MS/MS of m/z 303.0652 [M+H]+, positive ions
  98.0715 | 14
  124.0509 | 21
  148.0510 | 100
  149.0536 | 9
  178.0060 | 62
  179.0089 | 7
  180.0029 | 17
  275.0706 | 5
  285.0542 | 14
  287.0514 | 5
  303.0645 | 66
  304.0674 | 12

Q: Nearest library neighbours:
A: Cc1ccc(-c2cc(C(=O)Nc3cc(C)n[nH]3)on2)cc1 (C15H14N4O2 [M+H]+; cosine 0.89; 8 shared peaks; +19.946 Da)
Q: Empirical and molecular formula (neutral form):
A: C14H11ClN4O2
Q: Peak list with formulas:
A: 285.0542 C14H10ClN4O+, 275.0706 C13H12ClN4O+, 178.0060 C9H5ClNO+, 124.0509 C5H6N3O+, 98.0715 C4H8N3+
Q: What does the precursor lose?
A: H2O (water) to 285.0542, CO (carbon monoxide) to 275.0706
Q: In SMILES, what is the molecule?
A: c1cc(Cl)cc(-c2cc(C(=O)Nc3ccn(C)n3)on2)c1
Q: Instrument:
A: Bruker timsTOF Pro 2
Q: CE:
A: 20 eV
Q: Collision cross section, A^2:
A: 175.0
